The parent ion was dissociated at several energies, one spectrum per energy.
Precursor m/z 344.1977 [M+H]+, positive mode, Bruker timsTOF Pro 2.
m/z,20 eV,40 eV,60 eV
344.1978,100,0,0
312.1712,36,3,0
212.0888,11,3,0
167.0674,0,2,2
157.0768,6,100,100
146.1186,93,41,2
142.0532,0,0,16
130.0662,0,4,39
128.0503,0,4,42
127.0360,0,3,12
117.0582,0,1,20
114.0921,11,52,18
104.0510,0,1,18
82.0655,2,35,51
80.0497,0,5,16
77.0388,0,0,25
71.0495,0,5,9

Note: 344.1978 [C19H26N3O3+] is the top peak at low CE, replaced by 157.0768 [C10H9N2+] once the energy is high.
Formula	C19H25N3O3
Smiles	C1C(OC)CN(C(=O)CCc2cnn(-c3ccccc3)c2)C1COC
